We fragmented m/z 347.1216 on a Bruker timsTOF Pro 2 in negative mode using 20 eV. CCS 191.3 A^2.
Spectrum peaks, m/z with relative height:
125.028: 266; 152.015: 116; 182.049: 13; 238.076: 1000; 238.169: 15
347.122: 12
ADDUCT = [M-H]-
FORMULA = C18H18F2N2O3
FRAGMENTS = 238.076 C11H11FN2O3-, 152.015 C7H3FNO2-, 125.028 C6H4FNO-
SMILES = CCC(=O)NCC(=O)Nc1ccc(OCc2cccc(F)c2)c(F)c1
